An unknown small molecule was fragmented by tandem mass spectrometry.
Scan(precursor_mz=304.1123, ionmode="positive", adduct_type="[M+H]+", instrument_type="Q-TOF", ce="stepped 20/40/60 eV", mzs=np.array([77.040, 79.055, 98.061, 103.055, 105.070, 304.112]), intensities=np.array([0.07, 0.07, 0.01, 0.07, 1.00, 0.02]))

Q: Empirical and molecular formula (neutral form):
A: C15H17N3O2S
Q: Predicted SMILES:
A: Cc1ccc(CSc2nnc(CN3CCCC3=O)o2)cc1
